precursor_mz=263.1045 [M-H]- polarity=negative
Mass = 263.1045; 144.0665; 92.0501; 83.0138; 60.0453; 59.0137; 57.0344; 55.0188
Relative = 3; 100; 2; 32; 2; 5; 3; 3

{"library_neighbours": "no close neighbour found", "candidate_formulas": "C13H22ClFS (+1.1 ppm), C10H17FN2O5 (-1.4 ppm), C14H12N6 (-2.2 ppm), C13H16N2O4 (+2.9 ppm), C11H21FN2S2 (-4.7 ppm); 9 CHNOPSFCl formulas within 5 ppm", "formula": "C13H16N2O4", "fragments": "144.0665 C6H10NO3-; 83.0138 C4H3O2-; 59.0137 C2H3O2-; 57.0344 C3H5O-; 55.0188 C3H3O-", "smiles": "O=C(O)CC1COCCN1C(=O)Cc1ccncc1", "instrument": "Orbitrap ID-X, MSn scans merged into one pseudo-MS2", "collision_energy": "merged NCE 15/20/40/60"}
